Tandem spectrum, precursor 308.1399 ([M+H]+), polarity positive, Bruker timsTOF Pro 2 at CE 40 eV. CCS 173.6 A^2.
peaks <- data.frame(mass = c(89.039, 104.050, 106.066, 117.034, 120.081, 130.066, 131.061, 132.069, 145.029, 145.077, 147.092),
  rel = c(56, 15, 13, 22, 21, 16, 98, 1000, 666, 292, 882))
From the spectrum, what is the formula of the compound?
C18H17N3O2
Total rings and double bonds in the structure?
12
Molecular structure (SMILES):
c1(C(=O)NC(c2nccc(C)n2)C2CC2)coc2ccccc12
Which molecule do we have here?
N-[cyclopropyl(4-methylpyrimidin-2-yl)methyl]-1-benzofuran-3-carboxamide
